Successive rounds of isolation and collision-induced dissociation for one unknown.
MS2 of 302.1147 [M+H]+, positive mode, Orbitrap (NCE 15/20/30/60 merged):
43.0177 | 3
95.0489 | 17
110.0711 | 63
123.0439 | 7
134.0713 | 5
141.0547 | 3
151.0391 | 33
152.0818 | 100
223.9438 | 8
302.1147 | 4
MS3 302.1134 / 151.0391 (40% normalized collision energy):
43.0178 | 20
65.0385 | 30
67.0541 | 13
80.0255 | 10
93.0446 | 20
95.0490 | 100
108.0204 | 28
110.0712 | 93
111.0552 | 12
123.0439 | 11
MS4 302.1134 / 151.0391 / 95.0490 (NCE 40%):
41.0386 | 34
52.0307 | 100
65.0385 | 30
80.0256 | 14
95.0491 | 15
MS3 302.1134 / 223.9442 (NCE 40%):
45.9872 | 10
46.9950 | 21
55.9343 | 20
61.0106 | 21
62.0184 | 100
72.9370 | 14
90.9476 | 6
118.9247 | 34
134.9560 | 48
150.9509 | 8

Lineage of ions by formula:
C15H16N3O4+, minus C7H9N3O gives C8H7O3+, minus C2O2 gives C6H7O+
Question: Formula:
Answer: C15H15N3O4
Question: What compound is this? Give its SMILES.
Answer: COc1ccc(Oc2ncccc2NC(C)=O)c(C(N)=O)c1
Question: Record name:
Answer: 2-{[3-(acetylamino)-2-pyridinyl]oxy}-5-methoxybenzamide
